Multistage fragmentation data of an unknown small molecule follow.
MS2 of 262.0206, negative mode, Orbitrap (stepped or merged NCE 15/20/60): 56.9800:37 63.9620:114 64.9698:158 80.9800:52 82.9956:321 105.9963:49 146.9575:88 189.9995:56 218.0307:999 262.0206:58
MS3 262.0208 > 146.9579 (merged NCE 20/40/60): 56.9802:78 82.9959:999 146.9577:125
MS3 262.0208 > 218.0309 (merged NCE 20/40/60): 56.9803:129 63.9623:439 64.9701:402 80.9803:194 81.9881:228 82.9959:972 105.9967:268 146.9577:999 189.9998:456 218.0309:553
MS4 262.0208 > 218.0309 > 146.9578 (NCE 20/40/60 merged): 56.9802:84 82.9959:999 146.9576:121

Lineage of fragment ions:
C9H12NO4S2- -(C5H9NO2)-> C4H3O2S2-
C9H12NO4S2- -(CO2)-> C8H12NO2S2- -(C4H9N)-> C4H3O2S2-
Which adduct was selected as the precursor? [M-H]-. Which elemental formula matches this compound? C9H13NO4S2. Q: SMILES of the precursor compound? CCN(CC)S(=O)(=O)c1csc(C(=O)O)c1.
